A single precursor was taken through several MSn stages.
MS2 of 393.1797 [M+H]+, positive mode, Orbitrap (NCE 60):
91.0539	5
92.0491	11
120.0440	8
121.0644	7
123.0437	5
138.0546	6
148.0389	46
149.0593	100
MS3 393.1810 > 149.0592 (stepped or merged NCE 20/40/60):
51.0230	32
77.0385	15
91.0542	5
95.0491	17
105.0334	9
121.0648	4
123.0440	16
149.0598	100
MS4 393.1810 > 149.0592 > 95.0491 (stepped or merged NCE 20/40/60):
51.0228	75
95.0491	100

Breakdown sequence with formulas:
C23H25N2O4+ -(C14H16N2O2)-> C9H9O2+ -(C3H2O)-> C6H7O+
Q: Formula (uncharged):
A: C23H24N2O4
Q: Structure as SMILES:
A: NC(=O)c1cccc(C(=O)N2Cc3cc4c(cc3C3(CCCC3)C2)OCCO4)c1
